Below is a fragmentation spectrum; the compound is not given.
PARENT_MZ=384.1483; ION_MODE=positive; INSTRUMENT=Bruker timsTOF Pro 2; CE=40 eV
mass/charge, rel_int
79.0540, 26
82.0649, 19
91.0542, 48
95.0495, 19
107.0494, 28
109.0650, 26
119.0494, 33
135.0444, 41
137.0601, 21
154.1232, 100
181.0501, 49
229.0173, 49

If [M+H]+ is correct, the neutral compound is 384.1483 - 1.0073 = 383.1410 Da.
Elemental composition C18H25NO6S (+2.0 ppm, RDBE 7), picked from 97 formulas within 10 ppm.
The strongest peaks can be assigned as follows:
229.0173 C9H9O5S+, loss of C9H17NO
154.1232 C9H16NO+, loss of C9H10O5S
135.0444 C8H7O2+, loss of C10H19NO4S
119.0494 C8H7O+, loss of C10H19NO5S
109.0650 C7H9O+, loss of C11H17NO5S
107.0494 C7H7O+, loss of C11H19NO5S; hydroxybenzyl
91.0542 C7H7+, loss of C11H19NO6S; benzyl/tropylium
Fragment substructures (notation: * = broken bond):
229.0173 *S(=O)(=O)c1cc(CC(=O)O)ccc1OC
154.1232 *N1CCC2(CCOCC2)CC1
135.0444 *c1ccc(CC(=O)O)cc1*
119.0494 *Cc1ccc(OC)c(*)c1
Confirmed: COc1ccc(CC(=O)O)cc1S(=O)(=O)N1CCC2(CCOCC2)CC1 (C18H25NO6S).
Caveat: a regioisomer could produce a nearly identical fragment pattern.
